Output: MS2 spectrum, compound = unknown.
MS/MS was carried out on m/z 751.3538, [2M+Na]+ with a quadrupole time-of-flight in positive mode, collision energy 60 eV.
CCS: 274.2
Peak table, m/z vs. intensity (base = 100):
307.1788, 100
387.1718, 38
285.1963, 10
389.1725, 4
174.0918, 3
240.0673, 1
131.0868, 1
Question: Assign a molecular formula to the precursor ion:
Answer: C38H56N4NaO6S2+
Question: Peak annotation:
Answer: 307.1788 C18H24N2NaO+; 285.1963 C18H25N2O+; 174.0918 C11H12NO+
Question: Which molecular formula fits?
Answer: C19H28N2O3S
Question: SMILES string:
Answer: CS(=O)(=O)C1(CNC(=O)N2CCC(c3ccccc3)C2)CCCCC1
